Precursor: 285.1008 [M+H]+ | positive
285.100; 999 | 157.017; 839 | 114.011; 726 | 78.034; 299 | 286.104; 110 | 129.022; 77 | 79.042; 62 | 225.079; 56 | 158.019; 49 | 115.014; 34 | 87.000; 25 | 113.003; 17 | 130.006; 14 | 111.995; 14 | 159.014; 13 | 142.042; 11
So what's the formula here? C13H17ClN2O3
Q: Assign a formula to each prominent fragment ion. 157.017 C6H6ClN2O+; 114.011 C5H5ClN+; 78.034 C5H4N+
Which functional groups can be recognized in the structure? carboxylic acid; amide; pyridine; aryl chloride
Name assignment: 3-[(3-chloropyridin-4-yl)formamido]-3-ethylpentanoic acid
What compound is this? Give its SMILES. C(CC)(CC)(CC(=O)O)NC(=O)c1ccncc1Cl
Which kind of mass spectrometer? Bruker timsTOF Pro 2
Which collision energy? 20/40/60 eV combined
Collision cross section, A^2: 167.4
